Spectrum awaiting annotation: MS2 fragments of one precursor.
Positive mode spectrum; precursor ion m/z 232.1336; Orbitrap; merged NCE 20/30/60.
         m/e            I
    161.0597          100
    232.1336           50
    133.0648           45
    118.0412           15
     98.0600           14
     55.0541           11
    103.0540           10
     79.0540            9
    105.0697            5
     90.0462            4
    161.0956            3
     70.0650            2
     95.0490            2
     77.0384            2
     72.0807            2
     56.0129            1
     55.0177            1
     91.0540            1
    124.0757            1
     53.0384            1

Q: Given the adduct [M+H]+, what is the neutral mass? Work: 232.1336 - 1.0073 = 231.1263 Da.
3 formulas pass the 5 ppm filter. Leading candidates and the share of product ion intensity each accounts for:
C7H17N7S -1.3 ppm, 58%
C14H17NO2 +1.7 ppm, 100%
C11H18FNO3 -3.2 ppm, 19%
C7H17N7S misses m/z 133.0648; C14H17NO2 gets it as C9H9O+.
We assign C14H17NO2, which fits the MS/MS peaks best (+1.7 ppm; RDBE = 7).
Assigned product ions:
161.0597 C10H9O2+, loss of pyrrolidine (C4H9N)
133.0648 C9H9O+, loss of C5H9NO
118.0412 C8H6O+, loss of C6H12NO
103.0540 C8H7+, loss of C6H11NO2
98.0600 C5H8NO+, loss of C9H10O
79.0540 C6H7+, loss of C8H11NO2
55.0541 C4H7+, loss of C10H11NO2
Origin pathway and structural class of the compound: Alkaloids / Lysine alkaloids / Piperidine alkaloids
Occurs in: Piper sarmentosum, Piper lolot
Thus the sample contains Piperlotine A (C14H17NO2), drawn as COc1ccc(C=CC(=O)N2CCCC2)cc1.
